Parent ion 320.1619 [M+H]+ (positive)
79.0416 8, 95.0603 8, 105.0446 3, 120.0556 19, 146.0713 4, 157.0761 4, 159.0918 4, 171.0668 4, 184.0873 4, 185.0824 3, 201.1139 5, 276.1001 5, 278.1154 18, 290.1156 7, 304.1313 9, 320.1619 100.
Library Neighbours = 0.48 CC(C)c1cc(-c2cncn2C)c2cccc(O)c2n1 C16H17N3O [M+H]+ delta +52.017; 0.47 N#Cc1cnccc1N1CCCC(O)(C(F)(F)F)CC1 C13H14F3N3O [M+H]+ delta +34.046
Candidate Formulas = C17H17N7 (+0.3 ppm), C15H26ClNO4 (-1.3 ppm), C11H24F3N3O2S (+1.5 ppm), C16H21F4NO (-4.1 ppm); 15 CHNOPSFCl formulas within 5 ppm
Formula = C17H17N7
Precursor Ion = C17H18N7+
Class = Pyrimidines and pyrimidine derivatives
Smiles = Nc1ncc(-c2ccnc(Nc3ccncc3)n2)c(CC2CC2)n1
Name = Pik-iii
Instrument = Orbitrap ID-X, MSn scans merged into one pseudo-MS2
Collision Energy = stepped or merged NCE 20/40/60
